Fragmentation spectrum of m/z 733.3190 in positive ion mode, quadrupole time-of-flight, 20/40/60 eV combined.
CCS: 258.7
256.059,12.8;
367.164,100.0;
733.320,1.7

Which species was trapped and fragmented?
[2M+H]+
Provide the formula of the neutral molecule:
C19H21F3N2O2
Double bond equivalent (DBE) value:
9
